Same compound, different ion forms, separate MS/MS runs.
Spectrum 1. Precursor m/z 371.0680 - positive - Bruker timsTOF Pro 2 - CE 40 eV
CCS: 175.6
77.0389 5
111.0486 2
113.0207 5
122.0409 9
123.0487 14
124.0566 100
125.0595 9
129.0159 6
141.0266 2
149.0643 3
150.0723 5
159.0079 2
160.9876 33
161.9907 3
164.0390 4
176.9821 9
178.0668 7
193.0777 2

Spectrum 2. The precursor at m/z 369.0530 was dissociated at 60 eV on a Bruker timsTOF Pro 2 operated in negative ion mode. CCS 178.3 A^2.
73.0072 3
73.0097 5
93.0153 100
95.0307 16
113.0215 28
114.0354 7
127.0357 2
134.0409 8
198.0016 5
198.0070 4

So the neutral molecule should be 370.0607 from 371.0680 as [M+H]+; 370.0603 from 369.0530 as [M-H]-.
Formula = C16H13F3N2O3S
Fragments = from the [M+H]+ precursor, 178.0668 C10H9FNO+, 176.9821 C6H3F2O2S+, 77.0389 C6H5+
Smiles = O=C1C(NS(=O)(=O)c2c(F)cccc2F)CCN1c1ccccc1F
